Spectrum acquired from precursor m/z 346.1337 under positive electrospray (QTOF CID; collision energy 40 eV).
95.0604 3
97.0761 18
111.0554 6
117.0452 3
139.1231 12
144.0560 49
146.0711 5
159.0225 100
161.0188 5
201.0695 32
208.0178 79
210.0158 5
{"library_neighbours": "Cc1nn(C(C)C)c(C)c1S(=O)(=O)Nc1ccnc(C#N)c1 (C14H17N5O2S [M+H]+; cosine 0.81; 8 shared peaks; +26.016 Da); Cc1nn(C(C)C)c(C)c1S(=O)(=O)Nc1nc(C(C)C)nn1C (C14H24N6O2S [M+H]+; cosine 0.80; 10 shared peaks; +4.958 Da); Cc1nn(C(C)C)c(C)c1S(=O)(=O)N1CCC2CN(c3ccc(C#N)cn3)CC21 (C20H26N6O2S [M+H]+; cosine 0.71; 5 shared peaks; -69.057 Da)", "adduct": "[M+H]+", "formula": "C16H19N5O2S", "fragments": "208.0178 C8H6N3O2S+, 201.0695 C8H13N2O2S+, 159.0225 C5H7N2O2S+, 146.0711 C8H8N3+, 144.0560 C8H6N3+, 139.1231 C8H15N2+, 97.0761 C5H9N2+", "rdbe": "10", "smiles": "O=S(=O)(Nc1ccnc2cccnc12)c1c(C)nn(C(C)C)c1C"}
